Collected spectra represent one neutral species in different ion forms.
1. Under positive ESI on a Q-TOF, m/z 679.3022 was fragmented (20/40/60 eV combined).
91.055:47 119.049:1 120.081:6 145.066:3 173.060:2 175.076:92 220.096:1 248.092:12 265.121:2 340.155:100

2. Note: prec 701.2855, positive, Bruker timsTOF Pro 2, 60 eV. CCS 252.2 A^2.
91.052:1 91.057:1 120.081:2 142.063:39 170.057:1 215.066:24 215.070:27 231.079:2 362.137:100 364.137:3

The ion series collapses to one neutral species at 339.1475 from 679.3022 as [2M+H]+; 339.1481 from 701.2855 as [2M+Na]+.
Question: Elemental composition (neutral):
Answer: C20H21NO4
Question: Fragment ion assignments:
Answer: from the [2M+H]+ precursor, 340.155 C20H22NO4+, 248.092 C13H14NO4+, 175.076 C11H11O2+, 120.081 C8H10N+, 91.055 C7H7+
Question: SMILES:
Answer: O=C(O)CN(Cc1ccccc1)C(=O)c1cccc(C2CCOC2)c1
Question: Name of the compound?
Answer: 2-{N-benzyl-1-[3-(oxolan-3-yl)phenyl]formamido}acetic acid
